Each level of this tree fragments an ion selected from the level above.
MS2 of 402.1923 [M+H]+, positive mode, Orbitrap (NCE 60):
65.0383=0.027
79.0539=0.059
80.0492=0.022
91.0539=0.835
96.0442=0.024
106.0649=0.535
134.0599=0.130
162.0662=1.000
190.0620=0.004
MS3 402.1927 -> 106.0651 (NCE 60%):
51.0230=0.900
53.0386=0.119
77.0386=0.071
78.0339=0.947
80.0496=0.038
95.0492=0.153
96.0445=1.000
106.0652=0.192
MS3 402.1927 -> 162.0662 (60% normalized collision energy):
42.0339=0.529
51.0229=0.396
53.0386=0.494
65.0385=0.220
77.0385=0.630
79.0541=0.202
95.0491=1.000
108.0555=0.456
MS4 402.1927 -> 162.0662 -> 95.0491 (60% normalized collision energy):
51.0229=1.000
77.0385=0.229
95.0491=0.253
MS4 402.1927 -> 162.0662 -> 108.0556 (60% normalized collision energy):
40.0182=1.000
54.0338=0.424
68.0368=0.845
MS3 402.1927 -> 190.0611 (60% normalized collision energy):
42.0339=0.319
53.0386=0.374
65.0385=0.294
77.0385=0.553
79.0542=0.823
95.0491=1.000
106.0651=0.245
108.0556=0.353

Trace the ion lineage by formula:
C23H24N5O2+ -(C16H16N4O2)-> C7H8N+
C23H24N5O2+ -(C15H16N2O)-> C8H8N3O+ -(C3H2O)-> C5H6N3+
C23H24N5O2+ -(C14H16N2)-> C9H8N3O2+
Q: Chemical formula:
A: C23H23N5O2
Q: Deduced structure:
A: Cc1nc2cc[nH]n2c(=O)c1CC(=O)N(Cc1ccccc1)C(C)c1ccccn1
